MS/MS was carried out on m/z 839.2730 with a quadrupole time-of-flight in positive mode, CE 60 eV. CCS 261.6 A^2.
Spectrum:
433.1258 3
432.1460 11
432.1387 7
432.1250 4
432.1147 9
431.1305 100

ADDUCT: [2M+Na]+
FORMULA: C19H19F3N4O3
